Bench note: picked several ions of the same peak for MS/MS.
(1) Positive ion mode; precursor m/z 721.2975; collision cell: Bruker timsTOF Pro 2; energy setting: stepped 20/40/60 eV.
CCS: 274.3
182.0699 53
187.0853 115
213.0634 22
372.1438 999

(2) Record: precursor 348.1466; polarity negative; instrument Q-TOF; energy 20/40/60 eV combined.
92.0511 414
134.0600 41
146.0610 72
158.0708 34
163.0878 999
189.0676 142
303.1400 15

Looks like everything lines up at 349.1541 from 721.2975 as [2M+Na]+, 349.1539 from 348.1466 as [M-H]- neutral.
Formula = C19H19N5O2
Fragments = from the [M-H]- precursor, 189.0676 C10H9N2O2-; 163.0878 C9H11N2O-; 146.0610 C9H8NO-; 134.0600 C8H8NO-; 92.0511 C6H6N-
Smiles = O=C(CCNC(=O)Nc1ccn(-c2ccccc2)n1)Nc1ccccc1
